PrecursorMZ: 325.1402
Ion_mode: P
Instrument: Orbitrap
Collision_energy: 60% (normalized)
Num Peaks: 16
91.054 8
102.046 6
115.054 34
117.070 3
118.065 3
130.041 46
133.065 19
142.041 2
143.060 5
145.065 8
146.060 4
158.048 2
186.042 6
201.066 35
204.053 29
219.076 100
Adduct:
[M+H]+
Calculate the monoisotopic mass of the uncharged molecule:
324.1335
Precursor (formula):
C16H17N6O2+
Which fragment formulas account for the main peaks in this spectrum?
201.066 C11H9N2O2+; 186.042 C10H6N2O2+; 143.060 C9H7N2+; 91.054 C7H7+
Give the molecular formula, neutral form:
C16H16N6O2
Substructures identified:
amide, methoxy, benzene ring, pyrazole
Annotation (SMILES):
COc1ccccc1-c1cc(C(=O)N2CC(n3nccn3)C2)[nH]n1
